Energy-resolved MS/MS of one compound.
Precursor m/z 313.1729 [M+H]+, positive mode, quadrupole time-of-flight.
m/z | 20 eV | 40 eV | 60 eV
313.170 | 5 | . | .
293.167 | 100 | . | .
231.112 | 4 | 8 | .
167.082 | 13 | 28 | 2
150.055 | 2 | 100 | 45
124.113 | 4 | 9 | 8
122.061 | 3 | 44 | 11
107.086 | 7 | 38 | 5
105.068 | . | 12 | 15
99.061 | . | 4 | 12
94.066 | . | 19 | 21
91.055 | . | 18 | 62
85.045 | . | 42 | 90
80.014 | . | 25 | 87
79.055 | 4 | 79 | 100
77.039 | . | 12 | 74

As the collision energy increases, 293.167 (C16H22FN2O2+) gives way to 79.055 (C6H7+) as the dominant ion.
- Annotate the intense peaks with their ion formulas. 293.167 C16H22FN2O2+, 167.082 C8H11N2O2+, 150.055 C8H8NO2+, 122.061 C7H8NO+, 107.086 C8H11+, 105.068 C8H9+, 99.061 C6H8F+, 94.066 C6H8N+
- Composition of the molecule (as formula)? C16H22F2N2O2
- Which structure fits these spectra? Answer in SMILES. O=C(NCCC1CCC(F)(F)CC1)c1onc2c1CCCC2
